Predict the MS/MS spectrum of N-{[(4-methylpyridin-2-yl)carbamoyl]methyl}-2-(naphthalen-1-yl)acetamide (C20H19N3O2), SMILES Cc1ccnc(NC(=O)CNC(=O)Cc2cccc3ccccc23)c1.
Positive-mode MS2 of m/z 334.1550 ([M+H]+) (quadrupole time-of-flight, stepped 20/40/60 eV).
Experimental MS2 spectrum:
high [over 30%]: 109.077 [C6H9N2+]	141.071 [C11H9+]
mid [5 to 30%]: 92.050 [C6H6N+]	115.055	121.077 [C7H9N2+]	149.072 [C8H9N2O+]	170.097 [C12H12N+]	316.145 [C20H18N3O+]	334.156 [C20H20N3O2+]
